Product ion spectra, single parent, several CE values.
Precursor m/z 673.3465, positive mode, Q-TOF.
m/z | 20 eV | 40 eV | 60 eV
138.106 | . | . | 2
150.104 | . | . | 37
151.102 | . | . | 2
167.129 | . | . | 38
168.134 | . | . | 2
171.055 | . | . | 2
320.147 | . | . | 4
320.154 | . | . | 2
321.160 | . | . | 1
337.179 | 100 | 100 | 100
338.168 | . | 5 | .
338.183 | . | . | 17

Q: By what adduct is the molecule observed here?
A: [2M+H]+
Q: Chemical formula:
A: C18H20N6O
Q: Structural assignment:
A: O=C(NCc1nnc2n1CCCCC2)c1cc(-c2ccccc2)[nH]n1
